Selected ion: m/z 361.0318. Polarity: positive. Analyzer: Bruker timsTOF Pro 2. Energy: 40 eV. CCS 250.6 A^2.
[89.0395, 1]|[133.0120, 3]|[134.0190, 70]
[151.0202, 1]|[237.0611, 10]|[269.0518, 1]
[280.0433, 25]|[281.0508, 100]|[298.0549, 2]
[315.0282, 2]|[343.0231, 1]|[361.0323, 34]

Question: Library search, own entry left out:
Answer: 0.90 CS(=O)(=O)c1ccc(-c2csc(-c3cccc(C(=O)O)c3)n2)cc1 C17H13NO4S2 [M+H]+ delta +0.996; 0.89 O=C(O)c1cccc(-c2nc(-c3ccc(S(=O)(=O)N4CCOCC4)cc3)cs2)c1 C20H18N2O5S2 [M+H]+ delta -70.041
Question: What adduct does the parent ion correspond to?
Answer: [M+H]+
Question: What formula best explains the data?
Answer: C16H12N2O4S2
Question: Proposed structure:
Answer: NS(=O)(=O)c1ccc(-c2csc(-c3cccc(C(=O)O)c3)n2)cc1
